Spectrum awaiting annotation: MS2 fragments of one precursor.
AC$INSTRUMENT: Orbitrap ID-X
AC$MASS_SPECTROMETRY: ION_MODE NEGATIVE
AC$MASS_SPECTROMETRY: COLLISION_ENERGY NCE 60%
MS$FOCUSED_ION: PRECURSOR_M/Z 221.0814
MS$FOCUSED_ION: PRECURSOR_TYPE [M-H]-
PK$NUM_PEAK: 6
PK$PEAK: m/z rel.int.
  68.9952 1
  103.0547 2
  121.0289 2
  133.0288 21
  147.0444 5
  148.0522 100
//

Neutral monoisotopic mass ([M-H]-): 221.0814 + 1.0073 = 222.0887 Da
Considering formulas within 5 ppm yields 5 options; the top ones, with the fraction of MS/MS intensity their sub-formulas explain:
C10H16F2OS -1.4 ppm, 0%
C7H15ClN4O2 +1.5 ppm, 0%
C6H15N4O3P +2.2 ppm, 98%
C12H14O4 -2.4 ppm, 99%
C13H15FS +3.7 ppm, 2%
Parsimony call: C12H14O4 (-2.4 ppm, RDBE 6) beats C6H15N4O3P, which covers the fragments equally but needs more heteroatom kinds.
Annotated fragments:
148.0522 C9H8O2-, loss of C3H5O2
147.0444 C9H7O2-, loss of C3H6O2 (methyl acetate or propionic acid)
133.0288 C8H5O2-, loss of C4H8O2
What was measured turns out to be CCOc1ccc2c(c1)CC(C(=O)O)CO2, i.e. C12H14O4.
